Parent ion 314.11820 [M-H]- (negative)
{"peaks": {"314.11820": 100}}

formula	C13H21N3O4S
instrument	Orbitrap ID-X
collision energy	20% (normalized)
